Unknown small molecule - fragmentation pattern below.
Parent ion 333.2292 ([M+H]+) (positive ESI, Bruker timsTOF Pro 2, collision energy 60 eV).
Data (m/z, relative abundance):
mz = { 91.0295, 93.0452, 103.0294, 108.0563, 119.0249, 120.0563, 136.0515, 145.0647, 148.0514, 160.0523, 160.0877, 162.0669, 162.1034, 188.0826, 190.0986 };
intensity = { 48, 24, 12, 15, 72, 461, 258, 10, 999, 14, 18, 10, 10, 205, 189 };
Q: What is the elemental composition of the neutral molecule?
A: C18H28N4O2
Q: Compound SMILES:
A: CC(C)(C)C1CN(C(=O)Nc2cccnc2N2CCCC2)CCO1
